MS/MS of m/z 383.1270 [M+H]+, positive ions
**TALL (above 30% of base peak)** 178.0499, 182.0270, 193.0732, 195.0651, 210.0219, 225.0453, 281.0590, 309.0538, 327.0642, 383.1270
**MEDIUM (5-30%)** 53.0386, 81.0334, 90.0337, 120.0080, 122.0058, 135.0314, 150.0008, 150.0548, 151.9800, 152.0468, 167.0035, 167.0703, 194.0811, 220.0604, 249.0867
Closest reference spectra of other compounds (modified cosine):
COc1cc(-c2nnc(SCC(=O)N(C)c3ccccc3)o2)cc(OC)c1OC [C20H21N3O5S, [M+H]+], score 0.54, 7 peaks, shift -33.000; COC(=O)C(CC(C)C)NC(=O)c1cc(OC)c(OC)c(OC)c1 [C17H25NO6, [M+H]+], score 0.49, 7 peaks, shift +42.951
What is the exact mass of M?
382.1199
Identify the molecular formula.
C17H22N2O6S
Translate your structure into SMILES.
CCCCOC(=O)CSc1nnc(-c2cc(OC)c(OC)c(OC)c2)o1
State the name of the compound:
butyl {[5-(3,4,5-trimethoxyphenyl)-1,3,4-oxadiazol-2-yl]sulfanyl}acetate
Instrument:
Orbitrap ID-X, MSn scans merged into one pseudo-MS2
Energy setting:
NCE 20/30/40/60 merged
